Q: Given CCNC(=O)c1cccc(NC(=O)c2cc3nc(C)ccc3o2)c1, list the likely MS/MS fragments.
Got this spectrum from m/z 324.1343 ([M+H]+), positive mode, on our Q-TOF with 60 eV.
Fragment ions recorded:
m/e|Relative intensity (%)|Ion
77.0385|31|C6H5+
79.0541|17|C6H7+
90.0340|7|C6H4N+
92.0502|5|C6H6N+
104.0497|40|C7H6N+
106.0652|19|C7H8N+
118.0292|10|C7H4NO+
133.0526|9|C8H7NO+
134.0601|30|C8H8NO+
160.0395|100|C9H6NO2+
168.0806|14|
195.0922|16|C13H11N2+
